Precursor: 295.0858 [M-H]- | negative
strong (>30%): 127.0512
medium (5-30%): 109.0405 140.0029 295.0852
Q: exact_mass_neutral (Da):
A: 296.0928
Q: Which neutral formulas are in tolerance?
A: C14H17ClN2O3 (+1.0 ppm), C14H20Cl2F2 (+7.0 ppm), C11H17FO8 (+7.9 ppm); 40 CHNOPSFCl formulas within 10 ppm
Q: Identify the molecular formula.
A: C14H17ClN2O3
Q: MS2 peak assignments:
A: 140.0029 C7H5ClO-; 127.0512 C5H7N2O2-; 109.0405 C5H5N2O-
Q: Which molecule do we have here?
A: N-[2-(2-chloro-4-methoxyphenyl)ethyl]-5-oxopyrrolidine-2-carboxamide
Q: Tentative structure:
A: COc1ccc(CCNC(=O)C2CCC(=O)N2)c(Cl)c1
Q: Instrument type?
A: Bruker timsTOF Pro 2
Q: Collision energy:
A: 20 eV
Q: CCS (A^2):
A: 168.5
